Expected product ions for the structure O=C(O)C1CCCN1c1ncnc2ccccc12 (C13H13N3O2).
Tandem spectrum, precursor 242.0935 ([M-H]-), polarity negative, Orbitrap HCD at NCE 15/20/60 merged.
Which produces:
242.093/26 [C13H12N3O2-] 198.103/100 [C12H12N3-] 170.072/8 [C10H8N3-] 168.056/3 [C10H6N3-]
147.056/14 143.061/19 [C9H7N2-] 102.035/10 40.019/7 [C2H2N-]
